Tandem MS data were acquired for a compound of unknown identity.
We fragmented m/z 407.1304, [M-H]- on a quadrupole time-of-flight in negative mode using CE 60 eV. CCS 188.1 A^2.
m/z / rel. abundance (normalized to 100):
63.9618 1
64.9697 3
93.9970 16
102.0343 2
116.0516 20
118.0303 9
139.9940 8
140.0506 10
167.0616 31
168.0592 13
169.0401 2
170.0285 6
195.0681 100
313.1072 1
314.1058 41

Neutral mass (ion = [M-H]-): 407.1304 + 1.0073 = 408.1377 Da.
Within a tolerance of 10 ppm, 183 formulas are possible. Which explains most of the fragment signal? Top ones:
C17H21FN6O3S -0.8 ppm, 100%
C15H15F3N10O -1.4 ppm, 95%
C20H26ClN2O3P +1.8 ppm, 95%
C11H22FN10O2PS +1.8 ppm, 100%
C20H20N6O2S +2.0 ppm, 100%
Tie-break: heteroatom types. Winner C20H20N6O2S (+2.0 ppm, RDBE 14); runner-up C17H21FN6O3S needs more element kinds.
Subformula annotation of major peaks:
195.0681 C11H7N4-, loss of C9H12N2O2S
170.0285 C7H8NO2S-, loss of C13H11N5
116.0516 C8H6N-, loss of C12H13N5O2S
93.9970 CH4NO2S-, loss of C19H15N5
64.9697 HO2S-, loss of C20H18N6
Fragment-to-structure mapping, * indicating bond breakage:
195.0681 *c1ccc2nnc(-c3ccccc3)n2n1
170.0285 *c1ccc(S(=O)(=O)NC)cc1
116.0516 *NC(C)c1ccc(*)cc1
93.9970 *S(=O)(=O)NC
The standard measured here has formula C20H20N6O2S and structure CNS(=O)(=O)c1ccc(C(C)Nc2ccc3nnc(-c4ccccc4)n3n2)cc1.
